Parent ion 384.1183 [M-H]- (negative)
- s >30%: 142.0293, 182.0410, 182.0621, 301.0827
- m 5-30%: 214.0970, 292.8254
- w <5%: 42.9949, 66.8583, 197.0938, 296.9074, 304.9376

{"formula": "C20H17F2N3O3", "name": "4-(difluoromethoxy)-N-[1-(2-oxo-2,3-dihydro-1H-indol-5-yl)ethyl]-1H-indole-2-carboxamide", "smiles": "CC(NC(=O)c1cc2c(OC(F)F)cccc2[nH]1)c1ccc2c(c1)CC(=O)N2", "instrument": "Bruker timsTOF Pro 2", "collision_energy": "40 eV", "ccs": "216.7"}
